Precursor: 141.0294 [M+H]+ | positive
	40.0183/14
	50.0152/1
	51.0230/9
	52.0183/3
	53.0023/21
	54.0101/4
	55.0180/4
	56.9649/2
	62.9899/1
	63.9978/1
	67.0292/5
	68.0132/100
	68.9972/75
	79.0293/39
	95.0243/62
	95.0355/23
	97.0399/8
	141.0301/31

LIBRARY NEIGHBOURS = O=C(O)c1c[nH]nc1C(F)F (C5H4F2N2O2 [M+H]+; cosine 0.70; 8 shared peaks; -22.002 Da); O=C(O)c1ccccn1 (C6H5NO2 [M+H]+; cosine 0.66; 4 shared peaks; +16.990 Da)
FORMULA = C5H4N2O3
PRECURSOR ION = C5H5N2O3+
FRAGMENTS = 97.0399 C4H5N2O+, 95.0243 C4H3N2O+, 79.0293 C4H3N2+
NEUTRAL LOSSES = CO2 (carbon dioxide) to 97.0399, CH2O2 (formic acid (or H2O + CO)) to 95.0243
RDBE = 5
SMILES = O=C(O)c1c[nH]ncc1=O
NAME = 5-hydroxypyridazine-4-carboxylic acid
INSTRUMENT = Orbitrap ID-X
COLLISION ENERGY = 60% (normalized)
